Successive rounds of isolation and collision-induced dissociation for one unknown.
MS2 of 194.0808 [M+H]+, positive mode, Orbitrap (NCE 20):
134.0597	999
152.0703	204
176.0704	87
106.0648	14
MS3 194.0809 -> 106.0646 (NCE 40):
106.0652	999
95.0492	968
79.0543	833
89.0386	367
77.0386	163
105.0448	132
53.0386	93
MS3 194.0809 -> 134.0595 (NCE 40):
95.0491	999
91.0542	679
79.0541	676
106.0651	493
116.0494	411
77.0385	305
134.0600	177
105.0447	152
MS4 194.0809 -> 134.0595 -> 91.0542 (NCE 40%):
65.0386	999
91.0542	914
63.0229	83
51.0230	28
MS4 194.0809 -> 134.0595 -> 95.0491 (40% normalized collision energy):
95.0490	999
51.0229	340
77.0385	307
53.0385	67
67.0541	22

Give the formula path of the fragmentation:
C10H12NO3+ -(C3H4O3)-> C7H8N+
C10H12NO3+ -(C2H4O2)-> C8H8NO+ -(CHNO)-> C7H7+
C10H12NO3+ -(C2H4O2)-> C8H8NO+ -(C2HN)-> C6H7O+
1. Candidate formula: C10H11NO3
2. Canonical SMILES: CC(=O)N(C)c1ccccc1C(=O)O
